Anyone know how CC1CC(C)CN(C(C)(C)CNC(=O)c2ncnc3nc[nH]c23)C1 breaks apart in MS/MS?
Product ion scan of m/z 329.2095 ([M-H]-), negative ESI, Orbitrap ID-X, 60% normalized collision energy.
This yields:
[132.0437, 11]
[119.0359, 100] C5H3N4-
[118.0281, 14] C5H2N4-
[117.0203, 10] C5HN4-
[107.0121, 4]
[92.0250, 10]
[65.0141, 3]
